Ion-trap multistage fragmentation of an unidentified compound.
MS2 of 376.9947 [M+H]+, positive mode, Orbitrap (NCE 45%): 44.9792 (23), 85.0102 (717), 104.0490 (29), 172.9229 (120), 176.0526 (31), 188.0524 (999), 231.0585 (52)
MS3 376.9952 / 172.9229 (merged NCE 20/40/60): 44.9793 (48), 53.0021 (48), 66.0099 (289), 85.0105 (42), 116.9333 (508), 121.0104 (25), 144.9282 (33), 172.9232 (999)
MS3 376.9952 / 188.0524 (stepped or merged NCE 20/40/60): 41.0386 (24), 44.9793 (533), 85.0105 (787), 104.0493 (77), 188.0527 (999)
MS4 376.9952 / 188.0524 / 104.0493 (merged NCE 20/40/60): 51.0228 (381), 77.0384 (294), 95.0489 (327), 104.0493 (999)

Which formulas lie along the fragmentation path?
C16H14BrN2O2S+, minus C11H12N2S gives C5H2BrO2+
C16H14BrN2O2S+, minus C5H4BrNO2 gives C11H10NS+, minus C4H4S gives C7H6N+
{"formula": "C16H13BrN2O2S", "smiles": "O=C(NCCc1csc(-c2ccccc2)n1)c1ccc(Br)o1"}
